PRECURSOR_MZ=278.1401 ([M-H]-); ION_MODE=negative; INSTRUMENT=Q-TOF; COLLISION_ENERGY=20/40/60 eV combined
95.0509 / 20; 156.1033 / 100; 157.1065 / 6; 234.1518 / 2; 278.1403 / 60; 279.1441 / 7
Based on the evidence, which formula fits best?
C15H21NO4
Assign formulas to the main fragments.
156.1033 C8H14NO2-, 95.0509 C6H7O-
Predicted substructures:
carboxylic acid; amide; furan
Give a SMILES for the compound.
O=C(CCc1ccco1)NC1(C(=O)O)CCCCCC1
